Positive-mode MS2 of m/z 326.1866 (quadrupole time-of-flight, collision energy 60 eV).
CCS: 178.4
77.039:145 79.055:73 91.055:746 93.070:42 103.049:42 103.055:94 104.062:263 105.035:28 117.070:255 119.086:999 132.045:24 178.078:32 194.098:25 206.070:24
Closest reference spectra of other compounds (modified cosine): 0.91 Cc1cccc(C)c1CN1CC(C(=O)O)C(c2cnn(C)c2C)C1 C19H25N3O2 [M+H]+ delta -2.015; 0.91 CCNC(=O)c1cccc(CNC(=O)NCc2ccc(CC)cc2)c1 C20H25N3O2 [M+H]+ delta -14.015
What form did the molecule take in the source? [M+H]+
Which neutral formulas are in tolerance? C19H23N3O2 (+0.9 ppm), C9H24FN9OS (-4.7 ppm), C11H28ClN7S (-6.8 ppm); 28 CHNOPSFCl formulas within 10 ppm
What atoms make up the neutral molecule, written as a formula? C19H23N3O2
Ion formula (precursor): C19H24N3O2+
MS2 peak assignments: 119.086 C9H11+, 104.062 C8H8+, 91.055 C7H7+
What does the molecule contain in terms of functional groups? amide; urea; benzene ring
Q: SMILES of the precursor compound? CCc1ccc(CNC(=O)NCc2cccc(C(=O)NC)c2)cc1
